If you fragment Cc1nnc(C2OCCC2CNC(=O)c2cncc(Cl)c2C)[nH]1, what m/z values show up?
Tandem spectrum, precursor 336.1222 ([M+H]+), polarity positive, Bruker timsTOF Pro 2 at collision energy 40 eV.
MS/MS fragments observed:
dominant (>30%):
126.0114 [C6H5ClN+], 136.0879, 154.0062 [C7H5ClNO+], 154.0982 [C7H12N3O+], 166.0981 [C8H12N3O+]
intermediate (5-30%):
78.0343 [C5H4N+], 83.0496 [C5H7O+], 95.0607, 96.0565 [C4H6N3+], 110.0352 [C4H4N3O+], 124.0877 [C6H10N3+], 138.1032 [C7H12N3+], 148.0874 [C8H10N3+]
minor (<5%):
134.0716 [C7H8N3+]
Collision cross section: 179.7
